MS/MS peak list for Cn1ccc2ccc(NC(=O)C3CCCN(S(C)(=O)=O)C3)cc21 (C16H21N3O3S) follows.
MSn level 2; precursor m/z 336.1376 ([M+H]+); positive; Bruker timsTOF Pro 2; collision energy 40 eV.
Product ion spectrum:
- Dominant (>30%): 84.0810 [C5H10N+]	147.0920 [C9H11N2+]	162.0588 [C6H12NO2S+]
- Intermediate (5-30%): 83.0733 [C5H9N+]	108.0116 [C2H6NO2S+]	132.0685 [C8H8N2+]	146.0845 [C9H10N2+]
